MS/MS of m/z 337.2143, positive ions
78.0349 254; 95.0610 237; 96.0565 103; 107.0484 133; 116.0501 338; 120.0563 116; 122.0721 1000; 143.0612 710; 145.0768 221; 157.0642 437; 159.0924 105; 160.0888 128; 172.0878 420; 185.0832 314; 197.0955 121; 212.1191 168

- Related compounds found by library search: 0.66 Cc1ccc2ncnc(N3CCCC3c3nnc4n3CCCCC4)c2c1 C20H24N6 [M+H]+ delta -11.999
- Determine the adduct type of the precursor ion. [M+H]+
- Candidate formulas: C16H33FN2S2 (+0.3 ppm), C16H33O5P (+1.4 ppm), C19H24N6 (+2.3 ppm), C18H29ClN4 (-3.1 ppm), C13H26F2N6O2 (-4.5 ppm); 25 CHNOPSFCl formulas within 10 ppm
- Which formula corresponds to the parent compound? C19H24N6
- Main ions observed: 157.0642 C9H7N3+; 143.0612 C9H7N2+; 122.0721 C6H8N3+
- Which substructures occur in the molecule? benzene ring; pyrrolidine; pyrimidine
- SMILES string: Cc1cccc2c(N3CCCC3c3nncn3CC(C)C)ncnc12
- Instrument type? Bruker timsTOF Pro 2
- CE: 60 eV
- Collision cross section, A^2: 181.9
